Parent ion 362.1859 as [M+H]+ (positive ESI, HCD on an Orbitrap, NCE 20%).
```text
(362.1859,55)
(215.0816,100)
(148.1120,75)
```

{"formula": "C22H23N3O2", "smiles": "CC1CN(C(=O)CCCc2nc3ccccc3c(=O)[nH]2)Cc2ccccc21"}
